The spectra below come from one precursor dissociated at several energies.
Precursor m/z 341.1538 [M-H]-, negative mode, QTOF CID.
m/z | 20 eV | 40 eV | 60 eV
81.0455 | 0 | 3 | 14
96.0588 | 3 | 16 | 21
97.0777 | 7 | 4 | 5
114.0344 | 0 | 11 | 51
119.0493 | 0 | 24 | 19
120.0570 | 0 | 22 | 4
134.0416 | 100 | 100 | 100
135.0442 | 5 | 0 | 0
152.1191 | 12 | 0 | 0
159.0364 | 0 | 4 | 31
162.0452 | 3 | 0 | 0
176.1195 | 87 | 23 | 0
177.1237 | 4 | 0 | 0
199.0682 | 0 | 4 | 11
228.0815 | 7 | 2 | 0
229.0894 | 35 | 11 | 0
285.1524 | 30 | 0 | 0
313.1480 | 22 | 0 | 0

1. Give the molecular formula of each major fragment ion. 152.1191 C8H14N3-; 81.0455 C4H5N2-
2. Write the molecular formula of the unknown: C17H19FN6O
3. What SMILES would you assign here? CC(C)(C)n1nc(C)cc1NC(=O)c1cn(-c2ccc(F)cc2)nn1
4. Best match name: N-(1-tert-butyl-3-methyl-1H-pyrazol-5-yl)-1-(4-fluorophenyl)-1H-1,2,3-triazole-4-carboxamide
